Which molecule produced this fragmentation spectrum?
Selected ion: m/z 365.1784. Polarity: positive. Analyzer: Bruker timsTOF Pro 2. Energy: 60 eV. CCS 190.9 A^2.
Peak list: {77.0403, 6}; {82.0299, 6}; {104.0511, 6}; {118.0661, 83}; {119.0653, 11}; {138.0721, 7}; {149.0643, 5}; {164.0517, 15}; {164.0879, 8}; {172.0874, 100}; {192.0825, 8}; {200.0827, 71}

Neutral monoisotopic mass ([M+H]+): 365.1784 - 1.0073 = 364.1711 Da
Taking C21H21FN4O from the 64 candidates at 10 ppm (+3.3 ppm error, RDBE 13).
Fragment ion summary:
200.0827 C11H10N3O+, loss of C10H12FN
192.0825 C11H11FNO+, loss of C10H11N3
172.0874 C10H10N3+, loss of C11H12FNO
164.0879 C10H11FN+, loss of C11H11N3O
164.0517 C9H7FNO+, loss of C12H15N3
138.0721 C8H9FN+, loss of C13H13N3O
82.0299 C4H4NO+, loss of C17H18FN3
The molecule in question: 1-(5-fluoro-8-methyl-1,2,3,4-tetrahydroquinolin-1-yl)-2-(4-methyl-5-phenyl-4H-1,2,4-triazol-3-yl)ethan-1-one (C21H21FN4O), SMILES Cc1ccc(F)c2c1N(C(=O)Cc1nnc(-c3ccccc3)n1C)CCC2.
